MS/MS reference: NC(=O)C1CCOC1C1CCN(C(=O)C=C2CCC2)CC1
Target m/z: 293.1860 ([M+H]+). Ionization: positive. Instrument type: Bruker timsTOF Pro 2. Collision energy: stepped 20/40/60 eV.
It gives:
**>30%** 199.1447 [C10H19N2O2+],293.1868 [C16H25N2O3+]
**5-30%** 95.0498 [C6H7O+],182.1183 [C10H16NO2+]
**<5%** 67.0186 [C4H3O+],91.0551 [C7H7+],119.0858 [C9H11+],152.1081 [C9H14NO+],153.0911 [C9H13O2+]
Ion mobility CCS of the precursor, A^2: 169.3
